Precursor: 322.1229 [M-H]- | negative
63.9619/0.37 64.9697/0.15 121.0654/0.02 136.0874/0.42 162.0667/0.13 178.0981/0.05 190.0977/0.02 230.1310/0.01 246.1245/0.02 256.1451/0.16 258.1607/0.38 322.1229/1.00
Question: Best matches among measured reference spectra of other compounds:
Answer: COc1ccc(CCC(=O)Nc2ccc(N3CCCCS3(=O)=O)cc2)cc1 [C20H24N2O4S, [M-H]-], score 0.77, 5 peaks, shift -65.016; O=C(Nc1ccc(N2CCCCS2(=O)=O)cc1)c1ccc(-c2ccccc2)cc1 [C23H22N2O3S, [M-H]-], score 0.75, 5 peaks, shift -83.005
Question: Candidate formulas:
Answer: C15H21N3O3S (-0.6 ppm), C12H19F2N3O5 (+2.8 ppm), C10H21F4N3O2S (+3.5 ppm), C15H19ClFN5 (-3.5 ppm); 20 CHNOPSFCl formulas within 5 ppm
Question: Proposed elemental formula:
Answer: C15H21N3O3S
Question: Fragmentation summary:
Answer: 258.1607 C15H20N3O-, 256.1451 C15H18N3O-, 136.0874 C7H10N3-, 64.9697 HO2S-, 63.9619 O2S-
Question: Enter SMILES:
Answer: Cc1c(NC(=O)C2CC23CCS(=O)(=O)CC3)n[nH]c1C1CC1
Question: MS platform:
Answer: Orbitrap ID-X
Question: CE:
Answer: NCE 20/30/45/60 merged
